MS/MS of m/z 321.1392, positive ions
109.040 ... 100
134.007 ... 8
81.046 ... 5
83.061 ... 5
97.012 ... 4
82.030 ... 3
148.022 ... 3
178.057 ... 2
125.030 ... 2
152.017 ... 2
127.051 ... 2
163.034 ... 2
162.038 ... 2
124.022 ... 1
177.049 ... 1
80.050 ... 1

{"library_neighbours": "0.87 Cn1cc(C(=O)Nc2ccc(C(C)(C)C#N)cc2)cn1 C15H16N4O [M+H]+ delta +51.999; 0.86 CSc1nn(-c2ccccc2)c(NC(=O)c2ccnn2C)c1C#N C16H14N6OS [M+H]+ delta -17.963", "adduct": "[M+H]+", "candidate_formulas": "C15H20N4O2S (+3.8 ppm), C22H21Cl (-3.9 ppm), C18H22FO2P (-6.9 ppm); 47 CHNOPSFCl formulas within 10 ppm", "formula": "C15H20N4O2S", "smiles": "Cn1ccnc1C(=O)NCC(c1cccs1)N1CCOCC1", "instrument": "Bruker timsTOF Pro 2", "collision_energy": "60 eV"}
